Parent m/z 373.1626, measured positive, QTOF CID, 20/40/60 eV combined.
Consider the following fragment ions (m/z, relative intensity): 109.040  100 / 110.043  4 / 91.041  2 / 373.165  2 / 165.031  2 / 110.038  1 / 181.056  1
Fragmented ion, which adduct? [M+H]+. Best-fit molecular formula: C17H20N6O4. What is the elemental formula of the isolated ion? C17H21N6O4+. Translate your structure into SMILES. Cc1ncc([N+](=O)[O-])cc1C(=O)N1CCC(NC(=O)c2cnn(C)c2)CC1.
